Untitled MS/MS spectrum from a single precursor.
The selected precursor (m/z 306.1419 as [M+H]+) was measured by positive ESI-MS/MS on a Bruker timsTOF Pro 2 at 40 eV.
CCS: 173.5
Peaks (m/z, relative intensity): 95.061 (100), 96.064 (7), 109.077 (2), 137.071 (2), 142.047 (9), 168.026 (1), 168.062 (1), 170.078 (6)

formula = C16H17F2N3O
smiles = Cn1cc(CCC(=O)N2CCCc3c(F)ccc(F)c32)cn1
